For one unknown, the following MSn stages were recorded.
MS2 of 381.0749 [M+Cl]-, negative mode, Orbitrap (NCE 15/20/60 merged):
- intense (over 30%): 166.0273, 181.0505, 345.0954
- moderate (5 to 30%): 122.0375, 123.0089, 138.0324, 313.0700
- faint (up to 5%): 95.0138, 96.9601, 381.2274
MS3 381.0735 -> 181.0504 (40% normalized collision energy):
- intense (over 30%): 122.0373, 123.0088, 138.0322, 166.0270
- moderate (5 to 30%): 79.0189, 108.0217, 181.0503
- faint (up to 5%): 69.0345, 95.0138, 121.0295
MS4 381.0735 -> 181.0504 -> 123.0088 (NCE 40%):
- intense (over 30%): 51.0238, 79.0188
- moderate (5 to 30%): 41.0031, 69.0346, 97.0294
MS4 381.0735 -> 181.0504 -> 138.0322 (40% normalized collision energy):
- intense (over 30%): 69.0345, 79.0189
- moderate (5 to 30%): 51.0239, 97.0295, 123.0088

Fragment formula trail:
C18H18ClO7- -(C9H9ClO3)-> C9H9O4- -(C3H6O)-> C6H3O3-
C18H18ClO7- -(C9H9ClO3)-> C9H9O4- -(C2H3O)-> C7H6O3-
1. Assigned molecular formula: C18H18O7
2. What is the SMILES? COC(=O)c1cc(O)cc(OC)c1C(=O)c1c(O)cc(C)cc1OC
3. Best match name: Monomethylsulochrin
